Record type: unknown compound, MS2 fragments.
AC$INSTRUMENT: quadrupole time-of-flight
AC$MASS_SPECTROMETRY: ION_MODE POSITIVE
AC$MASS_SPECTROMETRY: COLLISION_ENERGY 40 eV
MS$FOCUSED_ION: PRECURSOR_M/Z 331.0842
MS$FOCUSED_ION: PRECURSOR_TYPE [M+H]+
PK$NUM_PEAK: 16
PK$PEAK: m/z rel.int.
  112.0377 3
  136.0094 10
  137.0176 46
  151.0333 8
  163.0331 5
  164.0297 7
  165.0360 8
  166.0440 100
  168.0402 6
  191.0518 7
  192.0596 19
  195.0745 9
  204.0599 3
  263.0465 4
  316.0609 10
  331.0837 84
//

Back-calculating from [M+H]+, 331.0842 - 1.0073 yields a neutral mass of 330.0769 Da.
There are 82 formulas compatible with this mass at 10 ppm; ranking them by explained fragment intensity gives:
C10H14F4N4O2S -1.3 ppm, 100%
C9H15N8O2PS -2.1 ppm, 100%
C13H13F3N4OS +2.1 ppm, 100%
C10H12ClFN8O2 +4.1 ppm, 100%
The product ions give C13H13F3N4OS and C10H14F4N4O2S the same support; formula: C13H13F3N4OS (+2.1 ppm, RDBE 8).
Key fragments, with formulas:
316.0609 C12H11F3N4OS+, loss of a methyl radical (CH3)
195.0745 C7H10F3N2O+, loss of C6H4N2S
136.0094 C6H4N2S+, loss of C7H10F3N2O
112.0377 C3H5F3N+, loss of C10H9N3OS
Parts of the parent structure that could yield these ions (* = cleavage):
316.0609 *N(c1ncnc2ccsc12)C1CCN(CC(F)(F)F)C1=O
195.0745 *N(C)C1CCN(CC(F)(F)F)C1=O
136.0094 *c1ncnc2ccsc12
112.0377 *CN(*)CC(F)(F)F
Final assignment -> 3-[methyl({thieno[3,2-d]pyrimidin-4-yl})amino]-1-(2,2,2-trifluoroethyl)pyrrolidin-2-one, C13H13F3N4OS, CN(c1ncnc2ccsc12)C1CCN(CC(F)(F)F)C1=O
FYI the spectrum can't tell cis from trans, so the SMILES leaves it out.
